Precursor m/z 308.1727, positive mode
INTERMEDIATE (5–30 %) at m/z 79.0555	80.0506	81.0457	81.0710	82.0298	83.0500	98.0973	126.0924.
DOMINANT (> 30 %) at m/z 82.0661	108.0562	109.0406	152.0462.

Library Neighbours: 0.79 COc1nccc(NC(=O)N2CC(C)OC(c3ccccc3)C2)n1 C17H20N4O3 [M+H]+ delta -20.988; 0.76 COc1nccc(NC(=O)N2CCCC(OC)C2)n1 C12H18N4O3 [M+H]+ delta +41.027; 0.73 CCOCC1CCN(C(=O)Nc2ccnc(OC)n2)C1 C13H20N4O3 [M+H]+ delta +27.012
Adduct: [M+H]+
Formula: C14H21N5O3
Smiles: CNC(=O)CC1CCN(C(=O)Nc2ccnc(OC)n2)CC1
Instrument: Bruker timsTOF Pro 2
Collision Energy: 60 eV
Ccs: 176.1
